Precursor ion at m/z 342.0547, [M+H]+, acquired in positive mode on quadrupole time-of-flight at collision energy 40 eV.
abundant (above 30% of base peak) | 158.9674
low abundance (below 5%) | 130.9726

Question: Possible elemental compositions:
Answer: C17H7N7S (-2.8 ppm), C13H15ClF3NO2S (+3.0 ppm), C8H16ClN7O2S2 (-6.2 ppm), C15H14Cl2FN3O (-7.0 ppm), C11H9F2N7O2S (-9.5 ppm); 100 CHNOPSFCl formulas within 10 ppm
Question: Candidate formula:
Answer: C13H15ClF3NO2S
Question: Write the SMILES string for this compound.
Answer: Cc1csc(C(=O)N2CCCC(O)(C(F)(F)F)CC2)c1Cl
